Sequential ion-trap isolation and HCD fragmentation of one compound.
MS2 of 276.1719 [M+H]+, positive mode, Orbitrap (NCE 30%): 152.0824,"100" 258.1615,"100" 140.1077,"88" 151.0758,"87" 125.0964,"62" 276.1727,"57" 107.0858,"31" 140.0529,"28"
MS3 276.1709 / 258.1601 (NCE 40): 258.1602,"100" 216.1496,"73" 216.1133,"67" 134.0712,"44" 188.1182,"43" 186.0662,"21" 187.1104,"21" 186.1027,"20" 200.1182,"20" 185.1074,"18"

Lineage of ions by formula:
C15H22N3O2+, minus H2O gives C15H20N3O+
Molecular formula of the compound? C15H21N3O2
Which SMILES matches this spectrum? CCc1[nH]nc(NC(=O)c2cc(C(C)C)oc2C)c1C
